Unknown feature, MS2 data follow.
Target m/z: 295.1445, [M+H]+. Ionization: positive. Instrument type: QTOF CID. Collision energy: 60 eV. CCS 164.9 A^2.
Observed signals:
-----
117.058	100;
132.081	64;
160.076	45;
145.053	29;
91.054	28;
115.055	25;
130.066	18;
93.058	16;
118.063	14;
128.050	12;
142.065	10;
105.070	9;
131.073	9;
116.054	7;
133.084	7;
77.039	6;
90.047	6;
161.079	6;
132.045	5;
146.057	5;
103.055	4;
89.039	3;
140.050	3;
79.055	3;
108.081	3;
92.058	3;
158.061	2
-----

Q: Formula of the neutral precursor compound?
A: C18H18N2O2
Q: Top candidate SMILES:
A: CN(C(=O)C1CC(=O)N(C)c2ccccc21)c1ccccc1
